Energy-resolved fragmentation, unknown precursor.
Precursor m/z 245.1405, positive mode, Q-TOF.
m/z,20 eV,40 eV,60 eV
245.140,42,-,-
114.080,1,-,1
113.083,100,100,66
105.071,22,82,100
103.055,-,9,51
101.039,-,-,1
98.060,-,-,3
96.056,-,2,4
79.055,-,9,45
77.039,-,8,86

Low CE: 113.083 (C4H9N4+) most intense. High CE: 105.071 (C8H9+) most intense.
What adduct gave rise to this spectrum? [M+H]+
Neutral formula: C13H16N4O
Please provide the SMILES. Cc1nnc(NC(=O)C(C)c2ccccc2)n1C
